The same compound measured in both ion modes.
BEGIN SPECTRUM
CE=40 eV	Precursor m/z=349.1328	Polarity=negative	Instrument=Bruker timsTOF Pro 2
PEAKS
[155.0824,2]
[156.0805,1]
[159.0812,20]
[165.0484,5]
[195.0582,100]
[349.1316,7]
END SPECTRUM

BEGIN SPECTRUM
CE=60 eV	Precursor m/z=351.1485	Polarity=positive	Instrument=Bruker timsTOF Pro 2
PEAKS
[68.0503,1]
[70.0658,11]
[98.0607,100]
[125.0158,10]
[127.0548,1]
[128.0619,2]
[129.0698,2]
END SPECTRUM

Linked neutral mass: 350.1401 from 349.1328 as [M-H]-; 350.1412 from 351.1485 as [M+H]+
Question: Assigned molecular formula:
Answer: C18H23ClN2O3
Question: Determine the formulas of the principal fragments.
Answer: from the [M-H]- precursor, 195.0582 C11H12ClO-, 165.0484 C10H10Cl-, 159.0812 C11H11O-
Question: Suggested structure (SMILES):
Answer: CN1C(=O)CCC1C(=O)NCC1(c2cccc(Cl)c2)CCOCC1
